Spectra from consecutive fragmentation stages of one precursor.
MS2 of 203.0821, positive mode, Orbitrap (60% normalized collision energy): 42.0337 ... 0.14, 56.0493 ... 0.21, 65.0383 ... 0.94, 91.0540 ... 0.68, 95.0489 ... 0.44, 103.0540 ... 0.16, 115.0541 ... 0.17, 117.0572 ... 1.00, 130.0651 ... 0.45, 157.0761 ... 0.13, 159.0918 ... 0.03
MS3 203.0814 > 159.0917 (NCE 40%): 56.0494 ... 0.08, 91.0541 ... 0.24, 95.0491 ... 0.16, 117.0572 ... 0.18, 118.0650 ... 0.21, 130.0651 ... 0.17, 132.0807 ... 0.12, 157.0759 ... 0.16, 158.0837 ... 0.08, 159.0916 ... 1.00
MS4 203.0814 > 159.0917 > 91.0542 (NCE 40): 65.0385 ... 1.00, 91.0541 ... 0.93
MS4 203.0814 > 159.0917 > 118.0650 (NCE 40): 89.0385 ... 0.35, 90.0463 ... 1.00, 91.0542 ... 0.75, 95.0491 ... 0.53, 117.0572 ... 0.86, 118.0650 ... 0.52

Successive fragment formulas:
C11H11N2O2+ -(CO2)-> C10H11N2+ -(C2H3N)-> C8H8N+
Question: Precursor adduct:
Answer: [M+H]+
Question: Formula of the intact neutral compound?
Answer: C11H10N2O2
Question: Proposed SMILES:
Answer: Cc1cnn(-c2ccc(C(=O)O)cc2)c1
Question: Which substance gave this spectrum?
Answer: 4-(4-methyl-1H-pyrazol-1-yl)benzoic acid
